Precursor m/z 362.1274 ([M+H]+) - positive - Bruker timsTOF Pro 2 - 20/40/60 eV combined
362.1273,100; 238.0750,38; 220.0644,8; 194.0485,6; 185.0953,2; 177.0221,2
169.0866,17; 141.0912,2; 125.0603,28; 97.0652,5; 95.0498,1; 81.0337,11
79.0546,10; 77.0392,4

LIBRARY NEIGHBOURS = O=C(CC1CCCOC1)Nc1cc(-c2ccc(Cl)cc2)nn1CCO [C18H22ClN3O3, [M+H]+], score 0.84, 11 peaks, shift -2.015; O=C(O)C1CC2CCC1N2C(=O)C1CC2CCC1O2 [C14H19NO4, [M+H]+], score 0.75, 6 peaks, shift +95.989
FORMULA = C18H20ClN3O3
SMILES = O=C(Nc1cc(-c2ccc(Cl)cc2)nn1CCO)C1CC2CCC1O2
NAME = (1S,2R,4R)-N-[3-(4-chlorophenyl)-1-(2-hydroxyethyl)-1H-pyrazol-5-yl]-7-oxabicyclo[2.2.1]heptane-2-carboxamide
